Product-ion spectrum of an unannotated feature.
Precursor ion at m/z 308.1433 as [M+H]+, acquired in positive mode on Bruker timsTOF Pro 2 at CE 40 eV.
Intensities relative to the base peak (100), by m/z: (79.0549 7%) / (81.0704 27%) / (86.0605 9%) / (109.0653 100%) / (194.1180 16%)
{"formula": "C15H21N3O2S", "rdbe": "7", "groups": "amide; lactam; thiazole", "smiles": "O=C(NCc1nccs1)C1CCCCC1N1CCCC1=O", "name": "rac-(1R,2S)-2-(2-oxopyrrolidin-1-yl)-N-[(1,3-thiazol-2-yl)methyl]cyclohexane-1-carboxamide"}
